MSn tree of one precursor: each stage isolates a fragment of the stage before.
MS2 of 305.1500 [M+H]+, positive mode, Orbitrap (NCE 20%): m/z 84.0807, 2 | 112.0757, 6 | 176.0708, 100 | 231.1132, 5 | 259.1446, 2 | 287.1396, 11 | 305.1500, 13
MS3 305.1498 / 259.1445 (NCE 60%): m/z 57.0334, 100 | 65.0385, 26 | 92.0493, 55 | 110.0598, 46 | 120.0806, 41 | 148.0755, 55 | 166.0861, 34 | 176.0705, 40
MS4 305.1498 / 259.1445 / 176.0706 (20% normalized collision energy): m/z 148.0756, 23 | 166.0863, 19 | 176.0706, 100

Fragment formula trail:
C16H21N2O4+, minus CH2O2 gives C15H19N2O2+, minus C5H9N gives C10H10NO2+
Formula	C16H20N2O4
Smiles	CCC(=O)Nc1cccc(C(=O)N2CCCC(C(=O)O)C2)c1
Name	1-[3-(propionylamino)benzoyl]piperidine-3-carboxylic acid
